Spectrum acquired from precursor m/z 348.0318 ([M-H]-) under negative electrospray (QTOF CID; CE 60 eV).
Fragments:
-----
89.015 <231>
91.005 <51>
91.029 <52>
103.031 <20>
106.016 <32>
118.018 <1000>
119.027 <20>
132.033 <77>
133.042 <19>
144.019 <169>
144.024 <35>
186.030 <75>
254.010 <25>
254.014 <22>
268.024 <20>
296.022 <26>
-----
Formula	C16H13Cl2N3O2
Smiles	Cc1noc2ncc(C(=O)NC(C)c3ccc(Cl)cc3Cl)cc12
Name	N-[1-(2,4-dichlorophenyl)ethyl]-3-methyl-[1,2]oxazolo[5,4-b]pyridine-5-carboxamide
